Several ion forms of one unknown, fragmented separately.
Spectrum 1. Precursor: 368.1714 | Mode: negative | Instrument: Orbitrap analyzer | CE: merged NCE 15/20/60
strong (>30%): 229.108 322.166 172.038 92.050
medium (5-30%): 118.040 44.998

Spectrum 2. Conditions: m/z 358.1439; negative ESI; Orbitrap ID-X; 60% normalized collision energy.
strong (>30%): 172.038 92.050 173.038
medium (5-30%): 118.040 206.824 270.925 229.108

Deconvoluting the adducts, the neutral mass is 323.1732 from 368.1714 as [M+HCOO]-, 323.1745 from 358.1439 as [M+Cl]-.
{"formula": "C18H21N5O", "smiles": "CC(C)CC(NC(=O)Nc1ccccc1)c1nnc2ccccn12"}
